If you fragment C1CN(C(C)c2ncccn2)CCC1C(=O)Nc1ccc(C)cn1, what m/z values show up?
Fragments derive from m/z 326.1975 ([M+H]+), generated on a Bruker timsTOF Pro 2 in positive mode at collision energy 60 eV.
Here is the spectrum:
S, over 30%: m/z 107.0609 [C6H7N2+] 109.0764 [C6H9N2+] 110.0969 [C7H12N+] 138.0917 [C8H12NO+]
M, 5 to 30%: m/z 68.0495 [C4H6N+] 77.0388 [C6H5+] 80.0498 [C5H6N+] 81.0449 [C4H5N2+] 81.0702 [C6H9+] 82.0652 [C5H8N+] 84.0810 [C5H10N+] 92.0497 [C6H6N+] 94.0651 [C6H8N+] 110.0606 [C6H8NO+] 112.0755 [C6H10NO+] 120.0812 [C8H10N+] 135.0561 [C7H7N2O+] 135.0926 [C8H11N2+] 170.0812 203.1189 [C12H15N2O+]
CCS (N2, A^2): 180.3
